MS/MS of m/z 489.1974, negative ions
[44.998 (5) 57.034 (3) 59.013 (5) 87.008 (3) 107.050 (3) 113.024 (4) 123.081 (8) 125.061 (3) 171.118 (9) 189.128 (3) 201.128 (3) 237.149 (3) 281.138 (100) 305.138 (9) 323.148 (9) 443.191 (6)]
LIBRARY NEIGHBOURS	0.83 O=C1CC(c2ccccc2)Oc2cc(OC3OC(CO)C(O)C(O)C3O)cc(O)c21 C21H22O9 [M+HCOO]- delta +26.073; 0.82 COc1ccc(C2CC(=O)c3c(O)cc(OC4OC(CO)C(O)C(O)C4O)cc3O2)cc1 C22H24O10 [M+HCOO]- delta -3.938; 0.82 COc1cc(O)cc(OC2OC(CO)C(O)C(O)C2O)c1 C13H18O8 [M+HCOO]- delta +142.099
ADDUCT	[M+HCOO]-
CANDIDATE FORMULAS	C22H31ClF2N2O3 (+0.2 ppm), C21H32O10 (-0.8 ppm), C23H26F6N2 (-1.8 ppm), C10H25F5N10O4 (+2.6 ppm), C18H38ClN2O4PS (+3.0 ppm); 81 CHNOPSFCl formulas within 5 ppm
FORMULA	C21H32O10
FRAGMENTS	323.148 C17H23O6-; 305.138 C17H21O5-; 281.138 C15H21O5-; 171.118 C13H15-; 123.081 C8H11O-
RDBE	6
SMILES	C(C)(C=CC1(O)C2(C)COC1(C)CC(O)C2)=CC(=O)OC1OC(CO)C(O)C(O)C1O
INSTRUMENT	Orbitrap ID-X
COLLISION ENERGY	merged NCE 15/20/60
